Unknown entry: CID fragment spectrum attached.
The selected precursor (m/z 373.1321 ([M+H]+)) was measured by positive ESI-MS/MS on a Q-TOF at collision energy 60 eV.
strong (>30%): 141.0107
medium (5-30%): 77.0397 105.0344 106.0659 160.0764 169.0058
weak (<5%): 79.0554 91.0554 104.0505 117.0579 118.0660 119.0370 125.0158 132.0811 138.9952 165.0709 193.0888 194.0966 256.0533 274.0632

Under [M+H]+, neutral M equals 373.1321 - 1.0073 = 372.1248 Da.
Elemental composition C20H21ClN2O3 (+2.0 ppm, RDBE 11), picked from 112 formulas within 10 ppm.
The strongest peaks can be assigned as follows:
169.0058 C8H6ClO2+, loss of C12H16N2O
160.0764 C10H10NO+, loss of C10H12ClNO2
141.0107 C7H6ClO+, loss of C13H16N2O2
118.0660 C8H8N+, loss of C12H14ClNO3
106.0659 C7H8N+, loss of C13H14ClNO3
105.0344 C7H5O+, loss of C13H17ClN2O2; benzoyl
77.0397 C6H5+, loss of C14H17ClN2O3; phenyl
Identified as CCN(Cc1ccc(C(=O)O)c(Cl)c1)C1CCN(c2ccccc2)C1=O (molecular formula C20H21ClN2O3).
